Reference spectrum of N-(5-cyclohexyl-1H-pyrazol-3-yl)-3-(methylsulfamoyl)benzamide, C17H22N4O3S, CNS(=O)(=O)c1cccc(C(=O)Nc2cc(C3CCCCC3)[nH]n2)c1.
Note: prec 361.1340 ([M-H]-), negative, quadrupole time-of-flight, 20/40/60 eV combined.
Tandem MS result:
<peaks>
93.997|7%
147.043|2%
170.028|4%
188.083|3%
190.099|82%
212.083|6%
267.138|5%
361.134|100%
</peaks>
